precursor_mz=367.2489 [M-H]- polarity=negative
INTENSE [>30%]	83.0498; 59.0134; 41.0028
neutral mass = 368.2563
formula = C21H36O5
fragments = 83.0498 C5H7O-, 59.0134 C2H3O2-, 41.0028 C2HO-
diagnostic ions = 59.0134 = acetate or sugar cross-ring ion
class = Lipids and lipid-like molecules > Fatty Acyls > Eicosanoids
name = Carboprost
smiles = CCCCCC(C)(O)C=CC1C(O)CC(O)C1CC=CCCCC(=O)O
instrument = Orbitrap ID-X
collision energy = NCE 60
